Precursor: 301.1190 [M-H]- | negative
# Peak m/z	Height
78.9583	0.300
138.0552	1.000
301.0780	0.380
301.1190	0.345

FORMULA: C16H18N2O4
PRECURSOR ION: C16H17N2O4-
RDBE: 9
GROUPS: amide; methoxy; benzene ring; pyridine
SMILES: COc1ccccc1CNC(=O)c1cc(=O)c(OC)cn1C
INSTRUMENT: Orbitrap ID-X
COLLISION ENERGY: merged NCE 20/30/60
